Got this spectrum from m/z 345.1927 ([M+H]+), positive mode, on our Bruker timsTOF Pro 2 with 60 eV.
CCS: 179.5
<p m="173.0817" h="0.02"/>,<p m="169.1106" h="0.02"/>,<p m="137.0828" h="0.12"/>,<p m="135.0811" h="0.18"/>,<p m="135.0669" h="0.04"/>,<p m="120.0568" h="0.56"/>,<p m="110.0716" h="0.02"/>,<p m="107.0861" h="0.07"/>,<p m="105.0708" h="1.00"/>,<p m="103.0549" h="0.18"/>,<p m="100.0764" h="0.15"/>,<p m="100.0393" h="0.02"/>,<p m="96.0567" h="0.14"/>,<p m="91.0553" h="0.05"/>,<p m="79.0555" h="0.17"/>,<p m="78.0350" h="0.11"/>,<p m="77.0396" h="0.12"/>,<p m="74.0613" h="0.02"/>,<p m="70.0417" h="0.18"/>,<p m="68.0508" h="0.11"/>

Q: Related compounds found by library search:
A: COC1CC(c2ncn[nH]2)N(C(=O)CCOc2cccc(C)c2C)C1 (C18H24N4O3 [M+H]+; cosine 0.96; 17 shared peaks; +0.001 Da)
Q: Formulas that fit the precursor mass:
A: C11H30ClN6O2P (-0.6 ppm), C18H24N4O3 (+1.7 ppm), C15H28ClF3N2O (+3.5 ppm), C15H30F2O4S (+6.2 ppm), C15H25F5N2O (-9.5 ppm); 43 CHNOPSFCl formulas within 10 ppm
Q: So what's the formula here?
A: C18H24N4O3
Q: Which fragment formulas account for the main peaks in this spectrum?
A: 120.0568 C6H6N3+, 105.0708 C8H9+, 70.0417 C2H4N3+
Q: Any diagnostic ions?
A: 77.0396 = phenyl
Q: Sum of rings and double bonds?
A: 9
Q: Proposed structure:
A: COC1CC(c2ncn[nH]2)N(C(=O)CCOc2ccc(C)cc2C)C1
